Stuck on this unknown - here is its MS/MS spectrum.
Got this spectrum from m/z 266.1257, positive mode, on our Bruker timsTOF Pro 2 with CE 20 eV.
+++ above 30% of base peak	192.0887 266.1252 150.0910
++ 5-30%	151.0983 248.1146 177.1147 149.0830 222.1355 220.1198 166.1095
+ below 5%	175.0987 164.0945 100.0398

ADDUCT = [M+H]+
NEUTRAL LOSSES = H2O (water) to 248.1146
FORMULA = C11H15N5O3
SMILES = C(=O)(O)C(C)C(=O)Nc1n[nH]c2c1c(CC)nn2C
NAME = 2-({4-ethyl-6-methyl-1H,6H-[1,2]diazolo[3,4-c]pyrazol-3-yl}carbamoyl)-2-methylacetic acid
